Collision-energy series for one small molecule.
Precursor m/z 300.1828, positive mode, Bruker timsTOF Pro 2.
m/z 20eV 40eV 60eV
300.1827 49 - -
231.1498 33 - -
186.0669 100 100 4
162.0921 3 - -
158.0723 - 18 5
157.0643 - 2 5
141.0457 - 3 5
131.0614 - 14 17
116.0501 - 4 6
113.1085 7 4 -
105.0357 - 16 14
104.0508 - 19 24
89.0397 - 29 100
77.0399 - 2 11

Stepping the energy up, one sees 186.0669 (C10H8N3O+) lose its lead to 89.0397 (C7H5+).
1. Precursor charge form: [M+H]+
2. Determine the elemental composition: C16H21N5O
3. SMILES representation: n1(Cc2ccc(C(=O)N3CCN(C)CC3C)cc2)cncn1
